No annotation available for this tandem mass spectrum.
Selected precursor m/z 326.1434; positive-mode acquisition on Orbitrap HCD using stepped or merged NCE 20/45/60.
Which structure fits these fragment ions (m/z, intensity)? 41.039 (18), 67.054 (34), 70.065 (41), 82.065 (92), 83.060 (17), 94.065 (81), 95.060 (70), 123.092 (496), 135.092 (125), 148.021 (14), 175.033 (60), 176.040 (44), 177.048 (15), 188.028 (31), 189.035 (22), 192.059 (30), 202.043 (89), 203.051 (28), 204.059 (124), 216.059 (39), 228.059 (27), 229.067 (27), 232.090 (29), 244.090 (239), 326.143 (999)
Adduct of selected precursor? [M+H]+. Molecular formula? C17H19N5S. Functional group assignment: aniline nitrogen; thiophene; imidazole; pyrimidine. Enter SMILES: Cc1nccn1CC1CN(c2ncnc3sc4c(c23)CCC4)C1.
